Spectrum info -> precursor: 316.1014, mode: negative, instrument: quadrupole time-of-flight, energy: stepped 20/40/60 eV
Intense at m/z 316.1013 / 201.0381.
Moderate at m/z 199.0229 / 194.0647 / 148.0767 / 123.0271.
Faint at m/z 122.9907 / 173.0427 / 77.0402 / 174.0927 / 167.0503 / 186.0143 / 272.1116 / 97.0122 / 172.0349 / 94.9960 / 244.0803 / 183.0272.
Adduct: [M-H]-
Neutral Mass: 317.1086
Formula: C17H19NO3S
Rdbe: 9
Groups: carboxylic acid, amide, benzene ring, thiophene
Smiles: CCN(C(=O)c1cccc(C(=O)O)c1)C(C)Cc1ccsc1
